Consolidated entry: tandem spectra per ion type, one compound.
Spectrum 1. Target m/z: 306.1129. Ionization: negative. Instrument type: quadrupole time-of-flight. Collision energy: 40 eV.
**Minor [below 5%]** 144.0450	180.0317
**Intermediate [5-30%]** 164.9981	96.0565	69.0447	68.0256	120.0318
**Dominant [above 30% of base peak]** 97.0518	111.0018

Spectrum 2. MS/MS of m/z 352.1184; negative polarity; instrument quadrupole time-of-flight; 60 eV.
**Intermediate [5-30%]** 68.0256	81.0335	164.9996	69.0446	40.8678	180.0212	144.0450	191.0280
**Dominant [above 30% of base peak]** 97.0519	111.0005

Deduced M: 307.1202 from 306.1129 as [M-H]-; 307.1202 from 352.1184 as [M+HCOO]-.
Formula	C14H18ClN5O
Fragments	from the [M+HCOO]- precursor, 144.0450 C9H6NO-, 111.0005 C6H4Cl-, 97.0519 C3H5N4-, 69.0446 C3H5N2-, 68.0256 C2H2N3-
Smiles	CCn1ncnc1CNC(=O)NC(C)c1ccc(Cl)cc1
